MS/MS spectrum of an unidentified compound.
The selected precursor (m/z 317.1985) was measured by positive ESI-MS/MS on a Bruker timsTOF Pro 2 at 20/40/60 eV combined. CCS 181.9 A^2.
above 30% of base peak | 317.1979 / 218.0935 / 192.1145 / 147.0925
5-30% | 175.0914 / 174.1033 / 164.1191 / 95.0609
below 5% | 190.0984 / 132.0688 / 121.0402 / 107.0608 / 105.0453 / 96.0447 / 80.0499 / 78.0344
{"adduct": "[M+H-CH3OH]+", "formula": "C18H28N4O3", "groups": "amide, alcohol, methoxy, tertiary amine, aniline nitrogen, pyridine, piperazine", "smiles": "COC1CC(CO)N(CCC(=O)N2CCN(c3ccccn3)CC2)C1"}
